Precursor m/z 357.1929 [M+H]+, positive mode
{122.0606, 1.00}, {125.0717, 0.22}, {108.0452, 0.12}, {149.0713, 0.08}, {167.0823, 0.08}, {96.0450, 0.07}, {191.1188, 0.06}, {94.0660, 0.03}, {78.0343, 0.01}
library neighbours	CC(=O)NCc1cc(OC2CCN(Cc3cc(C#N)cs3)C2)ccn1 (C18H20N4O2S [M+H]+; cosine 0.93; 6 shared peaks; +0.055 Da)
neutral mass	356.1848
candidate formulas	C19H24N4O3 (+2.2 ppm), C19H24F4N2 (-5.4 ppm), C12H21FN10O2 (+6.5 ppm), C13H29ClN4O5 (+8.4 ppm); 50 CHNOPSFCl formulas within 10 ppm
formula	C19H24N4O3
precursor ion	C19H25N4O3+
name	N-[(4-{[1-(1,5-dimethyl-1H-pyrrole-2-carbonyl)pyrrolidin-3-yl]oxy}pyridin-2-yl)methyl]acetamide
smiles	CC(=O)NCc1cc(OC2CCN(C(=O)c3ccc(C)n3C)C2)ccn1
instrument	Bruker timsTOF Pro 2
collision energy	40 eV
ccs	190.5
